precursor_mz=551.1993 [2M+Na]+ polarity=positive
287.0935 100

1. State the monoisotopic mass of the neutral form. 264.1045
2. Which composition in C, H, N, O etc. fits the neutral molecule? C12H16N4OS
3. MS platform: Bruker timsTOF Pro 2
4. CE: 60 eV
5. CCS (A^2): 230.0
